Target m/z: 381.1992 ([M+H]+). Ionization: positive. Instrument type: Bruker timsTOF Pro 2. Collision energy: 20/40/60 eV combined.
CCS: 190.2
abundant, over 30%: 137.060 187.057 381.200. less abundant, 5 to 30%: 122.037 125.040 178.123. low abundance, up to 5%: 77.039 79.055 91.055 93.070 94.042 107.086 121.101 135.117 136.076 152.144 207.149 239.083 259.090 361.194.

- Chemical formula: C20H26F2N2O3
- What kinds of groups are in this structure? methoxy; urea; benzene ring
- Title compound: N-{[3-(difluoromethoxy)-4-methoxyphenyl]methyl}-1-(propan-2-yl)-2-azaspiro[3.4]oct-6-ene-2-carboxamide
- Candidate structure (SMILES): C1=CCC2(C1)CN(C(=O)NCc1ccc(OC)c(OC(F)F)c1)C2C(C)C
